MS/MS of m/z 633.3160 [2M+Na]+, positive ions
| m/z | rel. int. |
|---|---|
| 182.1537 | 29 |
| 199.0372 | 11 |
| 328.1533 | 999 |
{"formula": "C17H23NO4", "smiles": "C(=O)(CCc1ccccc1C(=O)O)NC1CCCCC1OC", "instrument": "Bruker timsTOF Pro 2", "collision_energy": "40 eV", "ccs": "242.3"}
